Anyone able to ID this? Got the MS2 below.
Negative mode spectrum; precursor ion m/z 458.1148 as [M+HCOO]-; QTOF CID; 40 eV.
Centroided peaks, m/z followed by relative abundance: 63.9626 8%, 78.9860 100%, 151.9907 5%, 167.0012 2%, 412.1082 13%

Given [M+HCOO]-, one obtains M = 458.1148 - 44.9982 = 413.1166 Da.
Accurate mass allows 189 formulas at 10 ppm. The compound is C18H24ClN3O4S (-2.4 ppm, 8 rings plus double bonds).
Proposed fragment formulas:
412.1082 C18H23ClN3O4S-, loss of formic acid from the adduct (CH2O2)
151.9907 C7H3ClNO-, loss of C12H22N2O5S
78.9860 CH3O2S-, loss of C18H22ClN3O4
63.9626 O2S-, loss of C19H25ClN3O4
Bond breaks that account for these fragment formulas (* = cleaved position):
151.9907 *c1noc2ccc(Cl)cc12
78.9860 *S(C)(=O)=O
Conclusion: 1-(5-chloro-1,2-benzoxazol-3-yl)-N-(2-methanesulfonyl-2-methylpropyl)piperidine-4-carboxamide, C18H24ClN3O4S, C1CC(C(=O)NCC(C)(C)S(C)(=O)=O)CCN1c1noc2ccc(Cl)cc12.
